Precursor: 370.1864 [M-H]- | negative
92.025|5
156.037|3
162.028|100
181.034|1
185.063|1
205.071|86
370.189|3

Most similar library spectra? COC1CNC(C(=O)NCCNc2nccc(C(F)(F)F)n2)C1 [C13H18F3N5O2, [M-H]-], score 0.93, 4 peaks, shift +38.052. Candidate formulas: C17H24F3N5O (+1.0 ppm), C14H34ClN5S2 (-2.0 ppm), C18H33Cl2F2N (-5.8 ppm); 47 CHNOPSFCl formulas within 10 ppm. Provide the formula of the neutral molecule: C17H24F3N5O. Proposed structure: NC1C2CCCC1CC(C(=O)NCCNc1nccc(C(F)(F)F)n1)C2. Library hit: 9-amino-N-(2-{[4-(trifluoromethyl)pyrimidin-2-yl]amino}ethyl)bicyclo[3.3.1]nonane-3-carboxamide. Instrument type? Bruker timsTOF Pro 2. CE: 40 eV. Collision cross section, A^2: 188.4.
